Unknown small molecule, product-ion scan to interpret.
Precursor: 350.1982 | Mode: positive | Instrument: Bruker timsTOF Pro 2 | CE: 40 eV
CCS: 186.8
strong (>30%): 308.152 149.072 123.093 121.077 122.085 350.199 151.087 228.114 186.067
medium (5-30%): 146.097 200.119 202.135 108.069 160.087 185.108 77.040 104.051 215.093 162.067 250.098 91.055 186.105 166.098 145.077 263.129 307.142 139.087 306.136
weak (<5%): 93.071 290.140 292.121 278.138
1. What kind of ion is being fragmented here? [M+H]+
2. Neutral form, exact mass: 349.1903
3. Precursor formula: C20H24N5O+
4. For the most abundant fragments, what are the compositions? 308.152 C17H18N5O+; 149.072 C8H9N2O+; 123.093 C7H11N2+; 122.085 C7H10N2+; 121.077 C7H9N2+
5. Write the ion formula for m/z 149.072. C8H9N2O+
6. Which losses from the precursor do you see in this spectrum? C3H6 (propene) to 308.152
7. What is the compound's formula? C20H23N5O
8. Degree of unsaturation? 12
9. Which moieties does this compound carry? amide; benzene ring; pyrazole
10. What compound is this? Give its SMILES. CCc1nnc(C)cc1C(=O)Nc1cnn(-c2ccccc2)c1C(C)C
